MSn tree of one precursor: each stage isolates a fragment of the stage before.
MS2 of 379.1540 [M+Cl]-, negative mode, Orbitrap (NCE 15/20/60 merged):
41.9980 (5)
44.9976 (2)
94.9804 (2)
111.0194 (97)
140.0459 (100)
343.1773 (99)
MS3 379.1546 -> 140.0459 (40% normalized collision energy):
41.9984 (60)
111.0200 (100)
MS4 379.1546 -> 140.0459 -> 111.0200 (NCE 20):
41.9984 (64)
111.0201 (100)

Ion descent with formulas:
C18H24ClN4O3- -(C13H18ClNO)-> C5H6N3O2- -(CH3N)-> C4H3N2O2-
FORMULA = C18H24N4O3
SMILES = O=C(NC(c1ccc(CC)cc1)C(C)C)N1CC2(C1)NC(=O)NC2=O
